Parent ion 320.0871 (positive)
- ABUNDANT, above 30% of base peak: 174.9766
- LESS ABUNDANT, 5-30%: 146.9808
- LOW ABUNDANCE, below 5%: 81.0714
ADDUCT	[M+H]+
CANDIDATE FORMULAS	C23H10FN (+0.3 ppm), C13H8F3N7 (+1.6 ppm), C14H19ClFNO2S (-3.4 ppm), C14H16ClF2NO3 (+3.6 ppm), C11H18Cl2F3N3 (-9.9 ppm); 67 CHNOPSFCl formulas within 10 ppm
FORMULA	C14H16ClF2NO3
SMILES	O=C(c1cc(F)c(Cl)cc1F)N1CC(CO)C(CCO)C1
NAME	2-[1-(4-chloro-2,5-difluorobenzoyl)-4-(hydroxymethyl)pyrrolidin-3-yl]ethan-1-ol
INSTRUMENT	Bruker timsTOF Pro 2
COLLISION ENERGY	40 eV
CCS	168.1
